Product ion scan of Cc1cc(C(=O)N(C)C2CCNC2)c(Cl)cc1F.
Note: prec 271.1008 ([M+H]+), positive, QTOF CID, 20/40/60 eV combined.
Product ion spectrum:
{"mz": [107.0303,108.0377,116.9911,143.0067,171.0021,271.1015], "intensity": [0.11,0.06,0.04,0.35,1.00,0.62]}
CCS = 161.9
